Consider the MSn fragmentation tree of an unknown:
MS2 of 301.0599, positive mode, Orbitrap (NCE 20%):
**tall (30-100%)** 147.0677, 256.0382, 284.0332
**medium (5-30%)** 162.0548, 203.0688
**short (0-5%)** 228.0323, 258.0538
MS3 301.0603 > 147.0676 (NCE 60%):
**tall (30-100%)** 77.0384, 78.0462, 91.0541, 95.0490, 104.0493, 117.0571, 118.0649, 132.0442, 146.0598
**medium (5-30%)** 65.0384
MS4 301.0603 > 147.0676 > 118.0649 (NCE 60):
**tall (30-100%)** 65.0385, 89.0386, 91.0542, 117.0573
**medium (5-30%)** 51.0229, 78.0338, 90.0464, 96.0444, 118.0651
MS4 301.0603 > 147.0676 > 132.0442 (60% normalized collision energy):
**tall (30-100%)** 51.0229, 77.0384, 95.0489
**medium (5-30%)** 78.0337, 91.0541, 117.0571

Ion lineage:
C10H13N4O5S+ -(CH4N3O4S)-> C9H9NO+ -(CHO)-> C8H8N+
C10H13N4O5S+ -(CH4N3O4S)-> C9H9NO+ -(CH3)-> C8H6NO+
Q: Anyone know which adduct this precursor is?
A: [M+H]+
Q: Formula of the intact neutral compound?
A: C10H12N4O5S
Q: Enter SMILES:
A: CN1c2cc(O)c(N=NC(N)=O)cc2CC1S(=O)(=O)O
Q: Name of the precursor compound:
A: Carbazochrome sulfonic acid
